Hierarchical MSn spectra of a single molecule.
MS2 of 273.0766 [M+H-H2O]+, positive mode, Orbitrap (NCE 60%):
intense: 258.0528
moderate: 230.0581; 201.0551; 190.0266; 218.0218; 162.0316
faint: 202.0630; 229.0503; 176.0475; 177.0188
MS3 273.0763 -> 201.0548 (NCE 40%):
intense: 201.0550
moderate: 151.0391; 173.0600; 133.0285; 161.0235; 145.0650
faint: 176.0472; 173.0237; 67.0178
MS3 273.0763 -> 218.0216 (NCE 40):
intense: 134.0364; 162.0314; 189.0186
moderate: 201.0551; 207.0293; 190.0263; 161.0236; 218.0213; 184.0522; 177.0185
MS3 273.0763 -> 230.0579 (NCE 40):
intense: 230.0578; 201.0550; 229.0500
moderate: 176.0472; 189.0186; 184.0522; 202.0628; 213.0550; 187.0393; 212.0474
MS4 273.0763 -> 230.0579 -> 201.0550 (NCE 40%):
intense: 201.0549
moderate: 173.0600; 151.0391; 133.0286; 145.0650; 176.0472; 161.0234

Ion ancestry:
C15H13O5+ -(C3H4O2)-> C12H9O3+
C15H13O5+ -(C4H7)-> C11H6O5+
C15H13O5+ -(C2H3O)-> C13H10O4+ -(CHO)-> C12H9O3+
1. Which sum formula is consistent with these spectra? C15H14O6
2. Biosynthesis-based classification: Polyketides; Naphthalenes
3. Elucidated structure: OC1(C)CC(=O)c2c(cc3cc(O)cc(OC)c3c2O)O1
4. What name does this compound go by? O8-Demethylfonsecin B
